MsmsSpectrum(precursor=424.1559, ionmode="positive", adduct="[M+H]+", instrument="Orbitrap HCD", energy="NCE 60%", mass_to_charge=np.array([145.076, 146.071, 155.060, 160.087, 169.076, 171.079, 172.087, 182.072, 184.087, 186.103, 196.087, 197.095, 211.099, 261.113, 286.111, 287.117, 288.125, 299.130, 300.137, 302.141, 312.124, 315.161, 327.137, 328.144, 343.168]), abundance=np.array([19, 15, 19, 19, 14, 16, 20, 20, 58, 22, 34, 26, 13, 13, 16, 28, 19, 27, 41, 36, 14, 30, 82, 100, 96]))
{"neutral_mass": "423.1477", "formula": "C20H21N7O2S", "rdbe": "14", "name": "VEGFR-2-IN-6", "smiles": "n1c(N(C)c2ccc3c(C)[nH]nc3c2)ccnc1Nc1ccc(C)c(S(N)(=O)=O)c1"}
